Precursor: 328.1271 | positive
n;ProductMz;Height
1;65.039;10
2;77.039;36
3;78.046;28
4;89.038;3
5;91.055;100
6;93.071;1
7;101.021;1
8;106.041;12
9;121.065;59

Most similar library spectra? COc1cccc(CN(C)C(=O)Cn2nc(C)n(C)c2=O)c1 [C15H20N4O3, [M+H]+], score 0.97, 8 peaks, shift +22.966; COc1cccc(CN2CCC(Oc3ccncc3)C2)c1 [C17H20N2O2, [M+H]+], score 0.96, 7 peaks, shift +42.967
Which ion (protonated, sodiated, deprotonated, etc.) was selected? [M+H]+
Formulas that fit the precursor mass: C7H18ClF4N7O (+0.2 ppm), C15H16F3N3O2 (+1.1 ppm), C12H20ClF6N (+3.0 ppm), C11H23FN3O3PS (+5.0 ppm), C15H19F2N3OS (-5.7 ppm); 53 CHNOPSFCl formulas within 10 ppm
Which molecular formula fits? C15H16F3N3O2
Exercise: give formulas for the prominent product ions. 77.039 C6H5+; 65.039 C5H5+
Telltale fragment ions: 77.039 = phenyl
double_bond_equivalents: 8
What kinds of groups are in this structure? amide; methoxy; benzene ring; pyrazole; trifluoromethyl
Q: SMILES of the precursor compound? COc1cccc(CN(C)C(=O)c2[nH]nc(C(F)(F)F)c2C)c1
What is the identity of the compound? N-[(3-methoxyphenyl)methyl]-N,4-dimethyl-3-(trifluoromethyl)-1H-pyrazole-5-carboxamide
MS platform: Bruker timsTOF Pro 2
Collision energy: 60 eV
Collision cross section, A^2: 171.4
